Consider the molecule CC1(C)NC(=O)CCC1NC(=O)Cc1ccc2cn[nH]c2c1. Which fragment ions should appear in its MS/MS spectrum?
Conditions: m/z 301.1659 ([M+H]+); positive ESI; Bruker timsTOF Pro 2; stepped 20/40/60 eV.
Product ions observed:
Major: 126.0919 131.0613 159.0562 301.1666 | Moderate: 77.0395 84.0813 98.0971 104.0502 125.1080 143.1187 176.0826 283.1563 284.1400 | Minor: 83.0862 103.0550 109.0655
